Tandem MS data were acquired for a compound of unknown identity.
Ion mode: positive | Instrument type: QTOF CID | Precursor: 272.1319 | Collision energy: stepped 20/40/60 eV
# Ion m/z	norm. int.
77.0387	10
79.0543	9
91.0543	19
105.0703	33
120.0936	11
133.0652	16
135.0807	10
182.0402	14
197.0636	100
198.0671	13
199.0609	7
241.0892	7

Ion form [M+H]+; neutral M computed as 272.1319 - 1.0073 = 271.1246.
Elemental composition C13H21NO3S (+1.5 ppm, RDBE 4), picked from 16 formulas within 10 ppm.
My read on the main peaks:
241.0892 C12H17O3S+, loss of methylamine (CH5N)
197.0636 C10H13O2S+, loss of C3H9NO
182.0402 C9H10O2S+, loss of C4H12NO
135.0807 C9H11O+, loss of C4H11NO2S
133.0652 C9H9O+, loss of C4H13NO2S
120.0936 C9H12+, loss of C4H10NO3S
105.0703 C8H9+, loss of C5H13NO3S
91.0543 C7H7+, loss of C6H15NO3S; benzyl/tropylium
77.0387 C6H5+, loss of C7H17NO3S; phenyl
Identified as CCOc1cc(C)c(C(C)C)cc1S(=O)(=O)NC (molecular formula C13H21NO3S).
